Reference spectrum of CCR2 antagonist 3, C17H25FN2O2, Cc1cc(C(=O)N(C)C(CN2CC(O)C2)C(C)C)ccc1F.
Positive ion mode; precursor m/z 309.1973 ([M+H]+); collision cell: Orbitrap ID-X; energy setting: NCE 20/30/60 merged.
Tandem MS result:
58.0286|40 (C2H4NO+)
69.0697|39 (C5H9+)
109.0447|26 (C7H6F+)
137.0397|677 (C8H6FO+)
150.0713|78 (C9H9FN+)
168.0821|44 (C9H11FNO+)
236.1449|999 (C14H19FNO+)
309.1978|57 (C17H26FN2O2+)
